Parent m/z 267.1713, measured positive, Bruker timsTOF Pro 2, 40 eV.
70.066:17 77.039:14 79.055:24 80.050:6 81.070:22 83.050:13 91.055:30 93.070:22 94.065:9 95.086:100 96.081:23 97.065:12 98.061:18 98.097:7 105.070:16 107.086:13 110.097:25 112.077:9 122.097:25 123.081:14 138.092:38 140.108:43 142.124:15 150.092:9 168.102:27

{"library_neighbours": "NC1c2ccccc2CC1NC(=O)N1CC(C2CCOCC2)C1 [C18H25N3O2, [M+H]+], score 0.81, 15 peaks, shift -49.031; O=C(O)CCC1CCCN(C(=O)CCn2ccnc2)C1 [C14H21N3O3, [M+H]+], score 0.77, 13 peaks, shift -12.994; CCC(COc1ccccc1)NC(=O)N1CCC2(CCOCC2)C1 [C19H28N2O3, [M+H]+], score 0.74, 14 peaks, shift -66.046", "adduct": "[M+H]+", "formula": "C14H22N2O3", "fragments": "168.102 C9H14NO2+; 140.108 C8H14NO+; 138.092 C8H12NO+; 122.097 C8H12N+; 110.097 C7H12N+; 95.086 C7H11+; 91.055 C7H7+; 79.055 C6H7+", "smiles": "N1(C(=O)NC2C3COCC32)CCC(C2CCOC2)C1"}
